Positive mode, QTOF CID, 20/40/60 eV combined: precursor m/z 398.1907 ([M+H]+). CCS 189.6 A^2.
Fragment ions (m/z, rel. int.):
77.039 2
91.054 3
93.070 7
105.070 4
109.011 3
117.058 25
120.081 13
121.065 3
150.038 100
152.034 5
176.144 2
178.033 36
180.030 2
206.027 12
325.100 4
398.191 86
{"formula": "C22H27N3O2S", "groups": "amide; lactam; tertiary amine; thioether; benzene ring", "smiles": "CCN(CC)Cc1ccccc1CNC(=O)CN1C(=O)CSc2ccccc21"}
